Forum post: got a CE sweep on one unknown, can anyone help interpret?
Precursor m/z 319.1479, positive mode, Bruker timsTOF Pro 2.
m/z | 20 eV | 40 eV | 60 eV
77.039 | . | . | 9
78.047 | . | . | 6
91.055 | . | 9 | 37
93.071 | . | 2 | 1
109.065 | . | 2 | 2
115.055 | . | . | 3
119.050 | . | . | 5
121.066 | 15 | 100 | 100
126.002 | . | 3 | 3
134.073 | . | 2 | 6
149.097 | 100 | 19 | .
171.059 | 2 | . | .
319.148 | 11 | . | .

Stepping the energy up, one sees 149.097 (C10H13O+) lose its lead to 121.066 (C8H9O+).
adduct	[M+H]+
fragments	149.097 C10H13O+, 121.066 C8H9O+, 91.055 C7H7+
formula	C17H22N2O2S
smiles	CCN(C(=O)c1csnc1C)C(C)Cc1ccc(OC)cc1
